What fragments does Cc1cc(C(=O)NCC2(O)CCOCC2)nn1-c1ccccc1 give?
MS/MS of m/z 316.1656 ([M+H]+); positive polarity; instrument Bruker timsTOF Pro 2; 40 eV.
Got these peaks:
30-100% at m/z 185.072 [C11H9N2O+].
5-30% at m/z 159.093 [C10H11N2+] 144.045 116.051.
0-5% at m/z 157.076 [C10H9N2+] 118.066 97.065 [C6H9O+] 268.145 [C16H18N3O+].
CCS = 179.6
